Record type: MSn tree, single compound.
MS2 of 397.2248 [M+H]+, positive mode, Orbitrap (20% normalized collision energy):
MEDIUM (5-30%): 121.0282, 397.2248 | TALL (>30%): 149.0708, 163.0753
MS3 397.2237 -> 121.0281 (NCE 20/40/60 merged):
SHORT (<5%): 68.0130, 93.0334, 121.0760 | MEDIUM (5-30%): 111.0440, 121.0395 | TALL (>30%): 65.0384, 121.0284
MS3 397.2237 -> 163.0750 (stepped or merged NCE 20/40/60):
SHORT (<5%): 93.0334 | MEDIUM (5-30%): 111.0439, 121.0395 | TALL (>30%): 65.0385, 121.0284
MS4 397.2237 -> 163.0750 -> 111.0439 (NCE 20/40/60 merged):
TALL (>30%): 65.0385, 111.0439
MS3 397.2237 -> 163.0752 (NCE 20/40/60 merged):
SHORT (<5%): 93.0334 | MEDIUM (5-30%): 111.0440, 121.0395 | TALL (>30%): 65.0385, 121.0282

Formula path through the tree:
C22H29N4O3+ -(C15H24N4O)-> C7H5O2+
C22H29N4O3+ -(C12H18N4O)-> C10H11O2+ -(C4H4)-> C6H7O2+
1. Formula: C22H28N4O3
2. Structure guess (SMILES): c1nn2c(c1C(=O)N1CCN(C(=O)c3ccc(OC(C)C)cc3)CC1)CCCC2
